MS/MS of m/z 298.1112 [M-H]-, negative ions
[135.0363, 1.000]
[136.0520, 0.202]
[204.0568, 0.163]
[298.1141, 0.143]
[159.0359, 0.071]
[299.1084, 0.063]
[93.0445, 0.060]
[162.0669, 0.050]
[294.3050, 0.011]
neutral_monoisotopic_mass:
299.1182
Formula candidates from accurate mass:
C15H14FN5O (+0.8 ppm), C12H15F2N5O2 (-3.0 ppm), C13H19FN3O2P (-4.7 ppm); 29 CHNOPSFCl formulas within 10 ppm
MolecularFormula:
C15H14FN5O
Peak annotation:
162.0669 C8H8N3O-; 159.0359 C9H4FN2-; 136.0520 C6H6N3O-; 135.0363 C7H4FN2-; 93.0445 C5H5N2-
SMILES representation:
N#Cc1c(F)cccc1N1CCN(C(=O)c2cc[nH]n2)CC1
Compound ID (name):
2-fluoro-6-[4-(1H-pyrazole-3-carbonyl)piperazin-1-yl]benzonitrile
MS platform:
Bruker timsTOF Pro 2
Which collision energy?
20 eV
CCS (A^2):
178.5
